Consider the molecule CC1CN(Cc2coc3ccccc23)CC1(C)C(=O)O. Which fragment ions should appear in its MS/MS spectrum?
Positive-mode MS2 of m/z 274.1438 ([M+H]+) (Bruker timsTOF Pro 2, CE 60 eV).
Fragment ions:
# Mass,intensity
103.0548,100
131.0497,92
77.0396,88
102.0468,8
Collision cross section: 163.0
